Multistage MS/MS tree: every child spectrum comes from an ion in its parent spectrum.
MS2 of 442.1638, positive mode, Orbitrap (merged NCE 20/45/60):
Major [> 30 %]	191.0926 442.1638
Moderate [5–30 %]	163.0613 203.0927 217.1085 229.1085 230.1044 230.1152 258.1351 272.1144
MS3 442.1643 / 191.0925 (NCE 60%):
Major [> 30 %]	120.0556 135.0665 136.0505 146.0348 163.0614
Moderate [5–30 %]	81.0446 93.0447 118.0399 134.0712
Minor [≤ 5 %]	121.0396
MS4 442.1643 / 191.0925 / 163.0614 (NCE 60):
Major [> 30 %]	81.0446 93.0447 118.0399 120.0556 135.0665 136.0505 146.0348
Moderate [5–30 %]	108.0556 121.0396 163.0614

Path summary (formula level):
C22H25ClN5O3+, minus C13H14ClNO2 gives C9H11N4O+, minus C2H4 gives C7H7N4O+
- Ion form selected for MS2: [M+H]+
- what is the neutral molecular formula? C22H24ClN5O3
- Annotation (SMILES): CCn1c(=O)c(N2CCN(C(=O)COc3ccc(Cl)cc3C)CC2)nc2ccncc21
- Molecule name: 2-{4-[2-(4-CHLORO-2-METHYLPHENOXY)ACETYL]PIPERAZIN-1-YL}-4-ETHYL-3H,4H-PYRIDO[3,4-B]PYRAZIN-3-ONE
